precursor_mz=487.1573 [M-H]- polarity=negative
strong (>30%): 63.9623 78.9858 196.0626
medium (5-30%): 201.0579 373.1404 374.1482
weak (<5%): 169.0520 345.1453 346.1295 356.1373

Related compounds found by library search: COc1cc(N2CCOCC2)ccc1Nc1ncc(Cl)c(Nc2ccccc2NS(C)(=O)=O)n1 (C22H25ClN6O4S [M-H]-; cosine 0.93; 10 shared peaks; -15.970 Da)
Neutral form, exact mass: 488.1642
Possible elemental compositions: C22H25FN6O4S (+0.8 ppm), C18H30F2N2O9S (+1.2 ppm), C17H28N8O5S2 (+4.4 ppm), C19H31F2O10P (+4.7 ppm), C24H25F5O5 (+4.8 ppm); 191 CHNOPSFCl formulas within 5 ppm
Determine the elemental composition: C22H25FN6O4S
Note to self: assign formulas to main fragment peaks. 196.0626 C10H6N5-; 78.9858 CH3O2S-; 63.9623 O2S-
Key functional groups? methoxy, aniline nitrogen, sulfonamide, benzene ring, morpholine, pyrimidine, aryl fluoride
Deduced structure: COc1cc(N2CCOCC2)ccc1Nc1ncc(F)c(Nc2ccccc2NS(C)(=O)=O)n1
Which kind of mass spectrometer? Orbitrap ID-X
Energy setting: NCE 60%
